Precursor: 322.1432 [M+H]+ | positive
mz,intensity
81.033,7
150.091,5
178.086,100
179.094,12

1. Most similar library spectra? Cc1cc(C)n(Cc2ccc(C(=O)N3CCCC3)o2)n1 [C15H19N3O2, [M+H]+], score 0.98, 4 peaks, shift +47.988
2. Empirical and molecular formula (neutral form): C20H19NO3
3. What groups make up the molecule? amide; benzene ring; pyrrolidine; furan
4. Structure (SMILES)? O=C(c1ccc(COc2cccc3ccccc23)o1)N1CCCC1
5. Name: 1-naphthyl [5-(pyrrolidin-1-ylcarbonyl)-2-furyl]methyl ether
6. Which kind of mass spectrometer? Orbitrap ID-X
7. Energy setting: NCE 20%
